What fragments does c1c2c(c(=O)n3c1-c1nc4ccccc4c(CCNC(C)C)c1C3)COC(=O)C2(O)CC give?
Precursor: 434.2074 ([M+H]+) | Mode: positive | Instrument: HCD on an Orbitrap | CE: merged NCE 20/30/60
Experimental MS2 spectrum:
# peak_mz	Relative	ion
434.208	416	C25H28N3O4+
363.133	1000	C21H19N2O4+
319.144	162	C20H19N2O2+
317.128	38	C20H17N2O2+
304.120	127	C19H16N2O2+
290.105	105	C18H14N2O2+
263.117	49	C17H15N2O+
262.110	375	C17H14N2O+
261.102	99	C17H13N2O+
260.094	38	C17H12N2O+
247.086	44	C16H11N2O+
234.115	130	C16H14N2+
233.107	76	C16H13N2+
219.091	34	C15H11N2+
182.084	96	C12H10N2+
72.080	50	C4H10N+
